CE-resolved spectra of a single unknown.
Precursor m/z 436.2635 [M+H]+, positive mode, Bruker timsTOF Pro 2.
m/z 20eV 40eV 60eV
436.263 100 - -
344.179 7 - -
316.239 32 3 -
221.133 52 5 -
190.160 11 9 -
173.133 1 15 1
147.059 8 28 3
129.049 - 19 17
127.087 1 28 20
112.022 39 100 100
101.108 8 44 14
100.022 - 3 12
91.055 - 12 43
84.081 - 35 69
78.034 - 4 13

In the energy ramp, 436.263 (C23H38N3O3S+) starts as the base peak and 112.022 (C5H6NS+) ends as it.
Fragments	316.239 C19H30N3O+; 190.160 C13H20N+; 173.133 C13H17+; 147.059 C5H11N2OS+; 129.049 C5H9N2S+; 127.087 C6H11N2O+; 112.022 C5H6NS+; 101.108 C5H13N2+
Formula	C23H37N3O3S
Smiles	CC(C)(C)S(=O)(=O)N1CCC(NC(=O)NCC2(c3ccccc3)CCCCC2)CC1
